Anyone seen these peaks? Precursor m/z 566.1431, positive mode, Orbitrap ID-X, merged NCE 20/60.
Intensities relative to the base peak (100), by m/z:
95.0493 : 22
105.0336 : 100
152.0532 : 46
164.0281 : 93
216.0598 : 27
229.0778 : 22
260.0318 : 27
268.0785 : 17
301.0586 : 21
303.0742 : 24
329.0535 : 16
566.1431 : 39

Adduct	[M+H]+
Neutral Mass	565.1355
Precursor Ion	C29H24N7O2S2+
Fragments	329.0535 C15H13N4OS2+; 303.0742 C14H15N4S2+; 301.0586 C14H13N4S2+; 216.0598 C11H10N3S+; 164.0281 C7H6N3S+; 152.0532 C8H10NS+; 105.0336 C7H5O+
Diagnostic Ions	105.0336 = benzoyl
Formula	C29H23N7O2S2
Rdbe	22
Groups	amide; ketone; aniline nitrogen; benzene ring; piperidine; thiophene; imidazole
Smiles	O=C(c1ccccc1)c1ccc2nc(NC(=O)c3csc(C4CCN(c5ncnc6ccsc56)CC4)n3)[nH]c2c1
